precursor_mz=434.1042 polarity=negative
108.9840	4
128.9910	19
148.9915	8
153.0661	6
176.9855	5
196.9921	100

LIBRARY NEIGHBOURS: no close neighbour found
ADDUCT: [M-H]-
FORMULA: C19H19ClFN5O4
FRAGMENTS: 196.9921 C8H3ClFN2O-, 176.9855 C8H2ClN2O-, 153.0661 C7H9N2O2-, 148.9915 C7H2ClN2-, 128.9910 C6H3ClF-
SMILES: O=C(CCN1C(=O)NC2(CCCC2)C1=O)NCc1noc(-c2ccc(Cl)cc2F)n1
INSTRUMENT: Bruker timsTOF Pro 2
COLLISION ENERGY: 40 eV
CCS: 217.1
